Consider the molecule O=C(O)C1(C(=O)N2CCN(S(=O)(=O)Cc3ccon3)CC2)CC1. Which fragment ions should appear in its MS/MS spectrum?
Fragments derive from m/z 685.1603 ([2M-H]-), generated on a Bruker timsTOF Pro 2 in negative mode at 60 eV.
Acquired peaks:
64.970 -- 34 | 68.013 -- 152 | 80.014 -- 140 | 98.062 -- 27 | 110.060 -- 155 | 153.103 -- 156 | 197.092 -- 30 | 217.064 -- 999 | 234.123 -- 60
